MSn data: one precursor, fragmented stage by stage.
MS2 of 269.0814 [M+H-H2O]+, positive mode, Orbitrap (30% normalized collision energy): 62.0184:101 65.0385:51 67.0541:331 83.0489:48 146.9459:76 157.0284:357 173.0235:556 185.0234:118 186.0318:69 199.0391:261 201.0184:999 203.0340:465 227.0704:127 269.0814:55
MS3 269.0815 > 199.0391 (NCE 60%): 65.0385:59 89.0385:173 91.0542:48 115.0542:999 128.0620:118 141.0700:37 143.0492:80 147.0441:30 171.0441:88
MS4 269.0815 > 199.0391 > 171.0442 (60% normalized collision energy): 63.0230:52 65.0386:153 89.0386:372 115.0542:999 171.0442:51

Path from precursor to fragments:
C16H13O4+ -(C4H6O)-> C12H7O3+ -(CO)-> C11H7O2+
1. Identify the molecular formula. C16H14O5
2. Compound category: Coumarins and derivatives / Furanocoumarins
3. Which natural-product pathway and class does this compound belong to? Shikimates and Phenylpropanoids > Coumarins > Furocoumarins
4. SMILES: CC1(C)OC1COc1c2occc2cc2ccc(=O)oc12
5. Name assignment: Heraclenin
